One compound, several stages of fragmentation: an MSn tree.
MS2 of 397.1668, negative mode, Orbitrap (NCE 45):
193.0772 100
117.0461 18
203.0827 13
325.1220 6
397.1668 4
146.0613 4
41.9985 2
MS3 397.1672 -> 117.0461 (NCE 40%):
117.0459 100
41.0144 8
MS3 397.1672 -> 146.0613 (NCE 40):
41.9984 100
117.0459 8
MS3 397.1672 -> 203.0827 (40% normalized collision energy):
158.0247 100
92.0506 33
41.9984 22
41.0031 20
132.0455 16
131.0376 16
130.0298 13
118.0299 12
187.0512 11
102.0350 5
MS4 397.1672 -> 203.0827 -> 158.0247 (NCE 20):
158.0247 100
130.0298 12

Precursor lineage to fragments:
C24H21N4O2- -(C17H16N2O2)-> C7H5N2-
C24H21N4O2- -(C15H13N3O)-> C9H8NO-
C24H21N4O2- -(C13H10N2)-> C11H11N2O2- -(C2H7N)-> C9H4NO2-
Adduct	[M-H]-
Formula	C24H22N4O2
Smiles	c12ccccc1n(-c1ccc(C(=O)Nc3ccc(CC(=O)N(C)C)cc3)cc1)cn2
